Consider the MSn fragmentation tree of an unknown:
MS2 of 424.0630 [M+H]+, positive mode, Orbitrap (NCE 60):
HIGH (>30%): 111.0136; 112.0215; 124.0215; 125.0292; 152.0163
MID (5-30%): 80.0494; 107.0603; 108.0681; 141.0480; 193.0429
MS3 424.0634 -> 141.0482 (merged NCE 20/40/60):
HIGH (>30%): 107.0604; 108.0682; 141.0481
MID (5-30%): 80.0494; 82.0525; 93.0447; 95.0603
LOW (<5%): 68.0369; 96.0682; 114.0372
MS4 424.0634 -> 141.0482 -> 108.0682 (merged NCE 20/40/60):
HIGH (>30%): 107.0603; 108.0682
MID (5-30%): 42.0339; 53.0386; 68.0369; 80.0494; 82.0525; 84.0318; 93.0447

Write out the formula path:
C17H18N3O6S2+ -(C11H9NO6S)-> C6H9N2S+ -(HS)-> C6H8N2+
{"formula": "C17H17N3O6S2", "class": "Amino acids, peptides, and analogues", "name": "cephapirin", "smiles": "CC(=O)OCC1=C(C(=O)O)N2C(=O)C(NC(=O)CSc3ccncc3)C2SC1"}
